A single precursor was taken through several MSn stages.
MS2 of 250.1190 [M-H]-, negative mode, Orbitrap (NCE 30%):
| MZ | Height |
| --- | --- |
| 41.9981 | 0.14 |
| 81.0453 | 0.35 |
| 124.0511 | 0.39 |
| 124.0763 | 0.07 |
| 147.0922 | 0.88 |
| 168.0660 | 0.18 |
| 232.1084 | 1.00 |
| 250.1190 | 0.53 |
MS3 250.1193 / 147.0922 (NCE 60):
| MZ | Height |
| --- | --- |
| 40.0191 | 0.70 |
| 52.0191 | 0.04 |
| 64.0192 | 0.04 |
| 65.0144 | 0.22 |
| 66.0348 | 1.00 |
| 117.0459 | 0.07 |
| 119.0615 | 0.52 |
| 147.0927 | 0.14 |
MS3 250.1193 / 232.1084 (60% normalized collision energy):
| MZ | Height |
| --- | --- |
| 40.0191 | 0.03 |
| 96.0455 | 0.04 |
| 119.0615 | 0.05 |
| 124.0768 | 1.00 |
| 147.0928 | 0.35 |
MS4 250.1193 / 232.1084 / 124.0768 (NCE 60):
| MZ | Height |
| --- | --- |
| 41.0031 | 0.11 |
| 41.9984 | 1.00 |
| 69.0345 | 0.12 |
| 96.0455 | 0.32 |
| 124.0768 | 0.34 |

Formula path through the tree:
C12H16N3O3-, minus H2O gives C12H14N3O2-, minus C5H4N2O gives C7H10NO-
Molecular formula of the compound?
C12H17N3O3
Inferred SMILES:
Cc1cc(C(=O)NC2CCC(C(=O)O)CC2)n[nH]1
